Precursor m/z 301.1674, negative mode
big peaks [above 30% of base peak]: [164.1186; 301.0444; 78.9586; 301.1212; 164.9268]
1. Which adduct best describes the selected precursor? [M-H]-
2. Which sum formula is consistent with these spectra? C16H22N4O2
3. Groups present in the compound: urea, piperidine, furan, pyrazole
4. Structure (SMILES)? Cc1cc(C2CCCN(C(=O)NCCc3ccco3)C2)n[nH]1
5. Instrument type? Orbitrap ID-X
6. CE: merged NCE 20/30/60
